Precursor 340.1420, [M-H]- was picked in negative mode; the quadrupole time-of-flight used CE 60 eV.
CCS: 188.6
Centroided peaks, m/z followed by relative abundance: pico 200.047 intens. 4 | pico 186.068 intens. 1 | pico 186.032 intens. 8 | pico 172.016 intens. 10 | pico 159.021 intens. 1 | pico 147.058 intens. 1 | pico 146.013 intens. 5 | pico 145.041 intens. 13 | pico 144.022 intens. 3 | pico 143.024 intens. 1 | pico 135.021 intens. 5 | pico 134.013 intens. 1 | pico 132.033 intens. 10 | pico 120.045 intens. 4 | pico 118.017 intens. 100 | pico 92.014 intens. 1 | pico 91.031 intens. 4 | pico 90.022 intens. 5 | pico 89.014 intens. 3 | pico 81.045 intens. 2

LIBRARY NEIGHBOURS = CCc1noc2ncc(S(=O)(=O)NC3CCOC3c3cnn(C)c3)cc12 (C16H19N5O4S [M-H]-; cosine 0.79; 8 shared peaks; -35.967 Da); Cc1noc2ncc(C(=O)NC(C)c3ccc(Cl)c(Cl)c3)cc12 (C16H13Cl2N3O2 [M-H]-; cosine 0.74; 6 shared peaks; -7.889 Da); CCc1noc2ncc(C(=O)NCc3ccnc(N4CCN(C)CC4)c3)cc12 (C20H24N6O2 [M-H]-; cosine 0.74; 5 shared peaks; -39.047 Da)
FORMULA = C17H19N5O3
PRECURSOR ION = C17H18N5O3-
FRAGMENTS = 186.032 C9H4N3O2-; 172.016 C8H2N3O2-; 145.041 C8H5N2O-; 120.045 C7H6NO-; 90.022 C5H2N2-
SMILES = CCc1noc2ncc(C(=O)NC3CCOC3c3ccnn3C)cc12
